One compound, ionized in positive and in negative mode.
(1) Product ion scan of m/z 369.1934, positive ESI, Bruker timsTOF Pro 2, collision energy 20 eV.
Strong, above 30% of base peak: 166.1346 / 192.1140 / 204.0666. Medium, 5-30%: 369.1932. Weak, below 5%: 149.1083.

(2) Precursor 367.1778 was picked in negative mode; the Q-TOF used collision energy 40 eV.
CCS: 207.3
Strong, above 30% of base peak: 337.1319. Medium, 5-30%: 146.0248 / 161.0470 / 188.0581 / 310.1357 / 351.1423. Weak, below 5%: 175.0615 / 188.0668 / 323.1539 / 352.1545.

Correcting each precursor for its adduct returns 368.1861 from 369.1934 as [M+H]+; 368.1851 from 367.1778 as [M-H]-.
Which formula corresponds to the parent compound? C20H24N4O3. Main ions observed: from the [M-H]- precursor, 352.1545 C19H20N4O3-, 337.1319 C18H17N4O3-, 323.1539 C18H19N4O2-, 188.0581 C10H8N2O2-. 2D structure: COc1cc2cc(C(=O)N3CCC(c4cc(C)n[nH]4)CC3)[nH]c2cc1OC.
